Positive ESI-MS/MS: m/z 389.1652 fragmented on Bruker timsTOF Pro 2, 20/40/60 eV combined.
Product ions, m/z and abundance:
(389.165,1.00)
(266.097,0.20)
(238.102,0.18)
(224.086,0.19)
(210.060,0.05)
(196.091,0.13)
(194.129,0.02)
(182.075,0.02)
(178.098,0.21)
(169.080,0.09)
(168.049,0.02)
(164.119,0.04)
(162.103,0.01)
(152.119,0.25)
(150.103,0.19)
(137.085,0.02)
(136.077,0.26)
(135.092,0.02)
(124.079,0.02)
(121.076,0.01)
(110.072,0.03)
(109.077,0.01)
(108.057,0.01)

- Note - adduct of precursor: [M+H]+
- What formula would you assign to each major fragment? 266.097 C12H16N3O2S+, 238.102 C11H16N3OS+, 224.086 C10H14N3OS+, 196.091 C9H14N3S+, 178.098 C9H12N3O+, 152.119 C8H14N3+, 150.103 C8H12N3+, 136.077 C8H10NO+
- Elemental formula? C19H24N4O3S
- Molecular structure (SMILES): COc1ccc(NC(=O)CSCC(=O)Nc2c3c(nn2C)CCCC3)cc1
- Which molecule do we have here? 2-({[(4-methoxyphenyl)carbamoyl]methyl}sulfanyl)-N-(2-methyl-4,5,6,7-tetrahydro-2H-indazol-3-yl)acetamide
